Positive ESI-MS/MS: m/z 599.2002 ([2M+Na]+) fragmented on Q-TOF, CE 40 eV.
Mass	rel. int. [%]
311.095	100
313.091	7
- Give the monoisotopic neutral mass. 288.1045
- Elemental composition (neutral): C14H16N4OS
